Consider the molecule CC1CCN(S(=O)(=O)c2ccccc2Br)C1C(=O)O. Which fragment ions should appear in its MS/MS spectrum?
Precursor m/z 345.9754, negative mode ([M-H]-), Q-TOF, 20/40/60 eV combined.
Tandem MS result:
78.9194; 100 [Br-] | 218.9116; 79 [C6H4BrO2S-] | 345.9779; 22 [C12H13BrNO4S-] | 142.8798; 18
